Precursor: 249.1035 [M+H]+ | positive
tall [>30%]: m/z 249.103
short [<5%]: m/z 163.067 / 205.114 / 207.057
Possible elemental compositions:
C13H13FN2O2 (+0.5 ppm), C5H15ClF2N6O (-0.7 ppm), C8H14ClFN6 (+3.9 ppm), C10H14F2N2O3 (-4.1 ppm); 9 CHNOPSFCl formulas within 5 ppm
So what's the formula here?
C13H13FN2O2
Which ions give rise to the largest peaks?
207.057 C10H8FN2O2+
In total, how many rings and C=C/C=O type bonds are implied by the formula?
8
Tentative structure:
CC(C)c1c(C(=O)O)cnn1-c1ccc(F)cc1
Annotated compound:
1-(4-fluorophenyl)-5-(propan-2-yl)-1H-pyrazole-4-carboxylic acid
Instrument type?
Orbitrap ID-X
Which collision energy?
NCE 20%
